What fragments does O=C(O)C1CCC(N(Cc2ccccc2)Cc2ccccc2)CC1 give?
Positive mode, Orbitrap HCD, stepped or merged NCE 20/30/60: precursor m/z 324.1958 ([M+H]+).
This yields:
81.0694 = 0.17 "C6H9+"; 91.0538 = 1.00 "C7H7+"; 114.0910 = 0.13 "C6H12NO+"; 135.0436 = 0.05 "C8H7O2+"; 137.0593 = 0.08 "C8H9O2+"; 181.1010 = 0.10 "C14H13+"; 198.1275 = 0.11 "C14H16N+"; 324.1957 = 0.45 "C21H26NO2+"
